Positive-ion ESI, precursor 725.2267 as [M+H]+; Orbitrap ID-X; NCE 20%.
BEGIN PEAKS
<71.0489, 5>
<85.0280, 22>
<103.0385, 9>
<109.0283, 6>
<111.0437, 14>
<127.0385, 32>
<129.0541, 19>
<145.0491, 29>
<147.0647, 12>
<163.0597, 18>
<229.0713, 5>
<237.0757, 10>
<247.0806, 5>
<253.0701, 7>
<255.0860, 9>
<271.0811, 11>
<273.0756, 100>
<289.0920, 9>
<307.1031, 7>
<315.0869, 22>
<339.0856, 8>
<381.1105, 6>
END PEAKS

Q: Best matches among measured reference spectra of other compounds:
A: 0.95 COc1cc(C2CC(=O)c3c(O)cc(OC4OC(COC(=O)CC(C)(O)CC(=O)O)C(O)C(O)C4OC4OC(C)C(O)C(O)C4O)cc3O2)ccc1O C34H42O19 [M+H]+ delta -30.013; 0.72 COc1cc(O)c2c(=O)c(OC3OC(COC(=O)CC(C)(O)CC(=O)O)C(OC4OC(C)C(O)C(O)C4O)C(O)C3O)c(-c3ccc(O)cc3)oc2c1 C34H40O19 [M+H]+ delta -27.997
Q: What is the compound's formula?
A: C33H40O18
Q: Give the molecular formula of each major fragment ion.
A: 315.0869 C17H15O6+, 273.0756 C15H13O5+, 145.0491 C6H9O4+, 127.0385 C6H7O3+, 85.0280 C4H5O2+
Q: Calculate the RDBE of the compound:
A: 14
Q: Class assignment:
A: Phenylpropanoids and polyketides > Flavonoids > Flavonoid glycosides
Q: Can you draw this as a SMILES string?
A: CC1OC(OC2C(Oc3cc(O)c4c(c3)OC(c3ccc(O)cc3)CC4=O)OC(COC(=O)CC(C)(O)CC(=O)O)C(O)C2O)C(O)C(O)C1O
Q: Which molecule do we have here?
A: Melitidin
